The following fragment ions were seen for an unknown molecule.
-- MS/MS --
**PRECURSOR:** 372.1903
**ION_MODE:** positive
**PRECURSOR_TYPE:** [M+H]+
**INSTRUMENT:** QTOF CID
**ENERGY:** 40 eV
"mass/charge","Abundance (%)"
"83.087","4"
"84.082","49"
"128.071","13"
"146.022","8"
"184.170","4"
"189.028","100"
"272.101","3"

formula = C18H24F3N3O2
groups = urea, pyridine, piperidine, trifluoromethyl
smiles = O=C(Nc1cc(C(F)(F)F)ccn1)N1CCC(OCC2CCCC2)CC1
